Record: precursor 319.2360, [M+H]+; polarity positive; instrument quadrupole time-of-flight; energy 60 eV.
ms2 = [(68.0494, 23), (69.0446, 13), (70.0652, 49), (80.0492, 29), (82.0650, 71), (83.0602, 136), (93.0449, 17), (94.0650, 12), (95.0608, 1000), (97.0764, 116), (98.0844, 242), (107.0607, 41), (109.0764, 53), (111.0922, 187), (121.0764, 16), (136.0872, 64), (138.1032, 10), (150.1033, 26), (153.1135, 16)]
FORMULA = C15H26N8
SMILES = CCCCn1nnnc1CN1CCN(Cc2nccn2C)CC1
